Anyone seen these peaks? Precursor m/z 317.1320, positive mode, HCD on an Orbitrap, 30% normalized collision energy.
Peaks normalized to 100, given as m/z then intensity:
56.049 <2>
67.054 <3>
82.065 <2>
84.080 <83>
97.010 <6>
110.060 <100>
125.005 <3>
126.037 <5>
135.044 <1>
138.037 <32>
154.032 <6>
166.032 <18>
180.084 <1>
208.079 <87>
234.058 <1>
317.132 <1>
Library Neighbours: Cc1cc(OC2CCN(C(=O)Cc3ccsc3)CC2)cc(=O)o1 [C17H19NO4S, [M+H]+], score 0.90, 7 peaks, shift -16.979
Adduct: [M+H]+
Formula: C17H20N2O2S
Fragments: 208.079 C11H14NOS+; 166.032 C8H8NOS+; 138.037 C7H8NS+; 110.060 C6H8NO+; 84.080 C5H10N+
Diagnostic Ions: 84.080 = tetrahydropyridinium (piperidine type)
Smiles: O=C(Cc1cccs1)N1CCC(Oc2cccc(C)n2)CC1
